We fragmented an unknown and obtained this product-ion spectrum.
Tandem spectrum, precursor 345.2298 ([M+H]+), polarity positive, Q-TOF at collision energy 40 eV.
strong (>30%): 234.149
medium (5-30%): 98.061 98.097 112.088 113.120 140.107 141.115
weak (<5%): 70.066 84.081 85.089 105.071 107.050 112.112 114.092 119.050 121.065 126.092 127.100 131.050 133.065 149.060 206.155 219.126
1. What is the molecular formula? C19H28N4O2
2. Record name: 4-[(5-ethyl-4-methyl-4H-1,2,4-triazol-3-yl)methyl]-2,2-dimethyl-6-(phenoxymethyl)morpholine
3. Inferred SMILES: C(Oc1ccccc1)C1CN(Cc2nnc(CC)n2C)CC(C)(C)O1
